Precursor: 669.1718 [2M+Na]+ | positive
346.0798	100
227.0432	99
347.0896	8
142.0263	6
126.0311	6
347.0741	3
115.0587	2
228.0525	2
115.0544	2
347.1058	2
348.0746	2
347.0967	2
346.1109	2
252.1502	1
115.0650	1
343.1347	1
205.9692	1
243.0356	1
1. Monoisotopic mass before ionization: 323.0906
2. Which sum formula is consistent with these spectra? C17H13N3O4
3. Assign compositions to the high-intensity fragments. 346.0798 C17H13N3NaO4+, 142.0263 C7H5NNaO+, 126.0311 C7H5NNa+
4. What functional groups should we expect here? amide, benzene ring
5. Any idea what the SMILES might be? O=C(Nc1nonc1-c1ccccc1)C1COc2ccccc2O1
6. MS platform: Bruker timsTOF Pro 2
7. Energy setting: 60 eV
8. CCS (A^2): 252.2
